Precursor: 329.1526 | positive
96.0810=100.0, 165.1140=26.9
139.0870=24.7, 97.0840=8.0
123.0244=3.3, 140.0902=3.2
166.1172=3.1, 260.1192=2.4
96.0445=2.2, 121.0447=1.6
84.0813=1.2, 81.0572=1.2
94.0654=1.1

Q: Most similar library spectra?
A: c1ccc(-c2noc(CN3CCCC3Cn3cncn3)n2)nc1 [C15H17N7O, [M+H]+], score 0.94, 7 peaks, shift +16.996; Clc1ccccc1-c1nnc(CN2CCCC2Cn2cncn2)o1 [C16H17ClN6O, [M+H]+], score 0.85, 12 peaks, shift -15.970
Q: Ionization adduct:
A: [M+H]+
Q: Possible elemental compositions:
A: C13H26F2N2OS2 (-0.4 ppm), C16H17FN6O (+1.6 ppm), C18H20N2O4 (+9.2 ppm); 50 CHNOPSFCl formulas within 10 ppm
Q: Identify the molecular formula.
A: C16H17FN6O
Q: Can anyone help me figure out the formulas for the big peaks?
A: 165.1140 C8H13N4+; 96.0810 C6H10N+
Q: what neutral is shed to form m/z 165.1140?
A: C8H5FN2O
Q: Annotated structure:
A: Fc1ccc(-c2nnc(CN3CCCC3Cn3cncn3)o2)cc1
Q: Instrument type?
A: Bruker timsTOF Pro 2
Q: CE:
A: 40 eV
Q: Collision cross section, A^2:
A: 179.6
